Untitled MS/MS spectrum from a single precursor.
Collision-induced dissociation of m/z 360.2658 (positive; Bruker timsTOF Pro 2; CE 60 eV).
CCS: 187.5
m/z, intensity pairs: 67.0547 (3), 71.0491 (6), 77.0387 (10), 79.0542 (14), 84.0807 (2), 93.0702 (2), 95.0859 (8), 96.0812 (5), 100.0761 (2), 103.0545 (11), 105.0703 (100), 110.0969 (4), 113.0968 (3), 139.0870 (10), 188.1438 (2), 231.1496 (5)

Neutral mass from [M+H]+: 360.2658 - 1.0073 = 359.2585 Da.
Formula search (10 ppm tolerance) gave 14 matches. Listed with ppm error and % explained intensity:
C14H33N9S +1.6 ppm, 79%
C21H33N3O2 +3.5 ppm, 100%
C26H33N -7.7 ppm, 86%
C14H30FN9O +7.8 ppm, 91%
Of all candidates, C21H33N3O2 explains the product ions best (+3.5 ppm, RDBE 7).
Main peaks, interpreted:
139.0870 C7H11N2O+, loss of C14H23NO
105.0703 C8H9+, loss of C13H25N3O2
103.0545 C8H7+, loss of C13H27N3O2
95.0859 C7H11+, loss of C14H23N3O2
79.0542 C6H7+, loss of C15H27N3O2
77.0387 C6H5+, loss of C15H29N3O2; phenyl
71.0491 C4H7O+, loss of C17H27N3O
Interpreted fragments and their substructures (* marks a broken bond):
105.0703 *CCc1ccccc1
103.0545 *CCc1ccccc1
79.0542 *c1ccccc1
77.0387 *c1ccccc1
This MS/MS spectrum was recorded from CCC1(CO)CCCN1C(=O)NCC1CCN(CCc2ccccc2)C1, which has the formula C21H33N3O2.
